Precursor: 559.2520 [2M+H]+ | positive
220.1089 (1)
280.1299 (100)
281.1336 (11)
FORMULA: C13H17N3O4
PRECURSOR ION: C26H35N6O8+
FRAGMENTS: 280.1299 C13H18N3O4+
SMILES: O=C(O)CC1COCCN1C(=O)c1cc(C2CC2)[nH]n1
INSTRUMENT: Bruker timsTOF Pro 2
COLLISION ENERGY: 20 eV
CCS: 226.7
